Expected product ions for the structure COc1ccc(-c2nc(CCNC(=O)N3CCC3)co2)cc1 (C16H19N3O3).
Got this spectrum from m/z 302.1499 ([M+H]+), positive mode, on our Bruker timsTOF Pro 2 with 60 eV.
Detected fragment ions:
- Medium [5-30%]: 77.039, 91.042, 91.055, 107.050, 115.055, 119.037, 130.066, 131.074, 132.058, 133.063, 135.045
- Tall [30-100%]: 134.061
CCS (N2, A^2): 170.5
